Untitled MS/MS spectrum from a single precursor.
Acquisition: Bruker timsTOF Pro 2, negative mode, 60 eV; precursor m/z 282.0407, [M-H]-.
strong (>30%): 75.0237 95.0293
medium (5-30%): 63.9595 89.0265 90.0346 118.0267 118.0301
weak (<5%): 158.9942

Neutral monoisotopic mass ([M-H]-): 282.0407 + 1.0073 = 283.0480 Da
Of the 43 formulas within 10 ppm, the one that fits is C13H11F2NO2S (+0.4 ppm, RDBE 8).
Annotated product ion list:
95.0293 C6H4F-, loss of C7H6FNO2S
75.0237 C6H3-, loss of C7H7F2NO2S
Conclusion: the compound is c1(CNS(=O)(=O)c2cccc(F)c2)ccccc1F, formula C13H11F2NO2S.
